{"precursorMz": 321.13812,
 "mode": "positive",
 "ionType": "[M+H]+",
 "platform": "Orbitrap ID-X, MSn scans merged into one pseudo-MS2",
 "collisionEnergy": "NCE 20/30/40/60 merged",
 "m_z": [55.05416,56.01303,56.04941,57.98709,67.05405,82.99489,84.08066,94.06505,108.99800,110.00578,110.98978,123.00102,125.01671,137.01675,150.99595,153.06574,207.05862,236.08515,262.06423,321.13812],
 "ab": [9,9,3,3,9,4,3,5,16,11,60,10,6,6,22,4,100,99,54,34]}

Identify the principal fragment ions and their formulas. 262.06423 C12H12N3O2S+; 236.08515 C11H14N3OS+; 207.05862 C10H11N2OS+. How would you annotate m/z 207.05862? C10H11N2OS+. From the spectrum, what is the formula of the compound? C15H20N4O2S. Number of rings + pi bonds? 8. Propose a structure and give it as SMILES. CC(C)NC(=O)N1CCCC(c2nnc(-c3cccs3)o2)C1.
